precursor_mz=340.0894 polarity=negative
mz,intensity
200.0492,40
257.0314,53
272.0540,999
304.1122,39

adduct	[M+Cl]-
candidate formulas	C15H19N3O2S (+0.7 ppm), C14H21ClFNO3 (+2.0 ppm), C12H20FN3O3S (-3.1 ppm), C10H20ClN7S (+3.5 ppm), C12H17F2N3O4 (+4.2 ppm); 21 CHNOPSFCl formulas within 5 ppm
formula	C15H19N3O2S
smiles	CNC(=O)Cn1c(CO)cnc1SCc1ccccc1C
instrument	Orbitrap ID-X
collision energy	20% (normalized)
